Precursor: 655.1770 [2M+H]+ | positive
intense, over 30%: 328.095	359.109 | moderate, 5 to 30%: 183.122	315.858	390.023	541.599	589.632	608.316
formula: C14H15F2N3O2S
instrument: Bruker timsTOF Pro 2
collision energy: 20 eV
ccs: 233.5
